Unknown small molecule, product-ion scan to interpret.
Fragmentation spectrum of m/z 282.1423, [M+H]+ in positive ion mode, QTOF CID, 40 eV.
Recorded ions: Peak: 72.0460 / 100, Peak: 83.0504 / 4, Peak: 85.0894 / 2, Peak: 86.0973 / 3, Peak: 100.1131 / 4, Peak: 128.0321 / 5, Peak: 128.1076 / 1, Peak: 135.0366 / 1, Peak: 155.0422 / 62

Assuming [M+H]+, subtracting the adduct gives 282.1423 - 1.0073 = 281.1350 Da for the neutral.
There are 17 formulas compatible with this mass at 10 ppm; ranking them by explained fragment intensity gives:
C9H23N5OS2 +2.2 ppm, 100%
C14H17F2N3O +3.8 ppm, 100%
C9H15N9O2 +0.5 ppm, 99%
C8H19N5O6 +5.3 ppm, 99%
The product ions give C14H17F2N3O and C9H23N5OS2 the same support; formula: C14H17F2N3O (+3.8 ppm, RDBE 7).
My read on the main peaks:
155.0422 C7H5F2N2+, loss of C7H13NO
100.1131 C6H14N+, loss of C8H4F2N2O
86.0973 C5H12N+, loss of C9H6F2N2O
83.0504 C5H7O+, loss of C9H11F2N3
72.0460 C3H6NO+, loss of C11H12F2N2
Parts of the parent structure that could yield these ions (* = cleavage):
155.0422 *n1cnc2cc(F)c(F)cc21
83.0504 *C(=O)C(*)C(C)C
72.0460 *C(=O)N(C)C
Result: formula C14H17F2N3O, SMILES CC(C)C(C(=O)N(C)C)n1cnc2cc(F)c(F)cc21
Caveat: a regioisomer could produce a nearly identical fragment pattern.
